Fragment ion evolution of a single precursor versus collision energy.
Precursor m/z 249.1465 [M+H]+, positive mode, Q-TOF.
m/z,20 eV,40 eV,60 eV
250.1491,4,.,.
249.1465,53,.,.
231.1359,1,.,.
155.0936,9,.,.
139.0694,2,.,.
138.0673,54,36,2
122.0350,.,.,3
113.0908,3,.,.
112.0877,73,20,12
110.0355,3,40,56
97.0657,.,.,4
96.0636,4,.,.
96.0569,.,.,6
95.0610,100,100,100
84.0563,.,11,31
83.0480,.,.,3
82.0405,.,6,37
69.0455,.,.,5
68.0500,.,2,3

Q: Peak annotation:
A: 138.0673 C6H8N3O+; 112.0877 C5H10N3+; 110.0355 C4H4N3O+; 95.0610 C5H7N2+; 84.0563 C3H6N3+; 82.0405 C3H4N3+
Q: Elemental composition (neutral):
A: C11H16N6O
Q: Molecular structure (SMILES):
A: CCn1ccc(NC(=O)NCCc2cn[nH]c2)n1
